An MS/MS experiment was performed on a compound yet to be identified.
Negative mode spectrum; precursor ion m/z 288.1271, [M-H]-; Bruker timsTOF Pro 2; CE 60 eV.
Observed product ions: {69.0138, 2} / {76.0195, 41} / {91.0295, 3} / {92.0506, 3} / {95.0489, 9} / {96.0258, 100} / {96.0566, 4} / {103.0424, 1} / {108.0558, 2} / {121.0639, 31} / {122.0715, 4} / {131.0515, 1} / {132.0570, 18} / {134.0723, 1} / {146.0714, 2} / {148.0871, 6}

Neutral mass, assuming [M-H]-: 288.1271 + 1.0073 = 289.1344 Da.
Mass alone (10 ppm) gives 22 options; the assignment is C14H16FN5O, error +1.7 ppm, RDBE 9.
Product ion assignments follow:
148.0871 C8H10N3-, loss of C6H5FN2O
132.0570 C7H6N3-, loss of C7H9FN2O
96.0258 C5H3FN-, loss of C9H12N4O
95.0489 C6H7O-, loss of C8H8FN5
76.0195 C5H2N-, loss of C9H13FN4O
Match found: C14H16FN5O / Cc1nc(C2CCCCN2C(=O)c2cncc(F)c2)n[nH]1
